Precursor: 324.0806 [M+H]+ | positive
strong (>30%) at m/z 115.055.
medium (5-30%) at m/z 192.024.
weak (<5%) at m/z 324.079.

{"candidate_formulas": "C17H13N3O2S (+1.5 ppm), C15H15FNO4P (+3.3 ppm), C11H15F2N3O4S (-5.6 ppm), C11H15ClF5NO2 (+6.7 ppm); 73 CHNOPSFCl formulas within 10 ppm", "formula": "C17H13N3O2S", "fragments": "192.024 C8H6N3OS+, 115.055 C9H7+", "smiles": "c1cccc(C#CCOC(=O)c2csc(-c3cnn(C)c3)n2)c1", "instrument": "Bruker timsTOF Pro 2", "collision_energy": "20 eV", "ccs": "177.2"}
